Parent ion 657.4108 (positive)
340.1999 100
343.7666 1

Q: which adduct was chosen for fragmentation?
[2M+Na]+
Predicted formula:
C18H27N3O2
Precursor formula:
C36H54N6NaO4+
Exercise: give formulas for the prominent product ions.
340.1999 C18H27N3NaO2+
Instrument:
Bruker timsTOF Pro 2
Energy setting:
40 eV
Collision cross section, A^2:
253.9
